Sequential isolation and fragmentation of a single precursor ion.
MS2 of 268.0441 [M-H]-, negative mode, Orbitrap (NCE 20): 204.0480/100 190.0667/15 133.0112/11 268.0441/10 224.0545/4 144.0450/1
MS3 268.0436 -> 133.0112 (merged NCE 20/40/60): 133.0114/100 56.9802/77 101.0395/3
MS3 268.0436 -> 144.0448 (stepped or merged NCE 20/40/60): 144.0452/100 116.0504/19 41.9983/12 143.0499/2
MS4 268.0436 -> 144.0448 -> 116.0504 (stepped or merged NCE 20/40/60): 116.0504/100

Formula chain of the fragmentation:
C12H11FNO3S- -(C4H6FNO3)-> C8H5S-
C12H11FNO3S- -(C3H5FO2S)-> C9H6NO- -(CO)-> C8H6N-
Chemical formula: C12H12FNO3S. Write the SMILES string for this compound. O=C(O)C1CSC(Cc2ccccc2F)C(=O)N1.
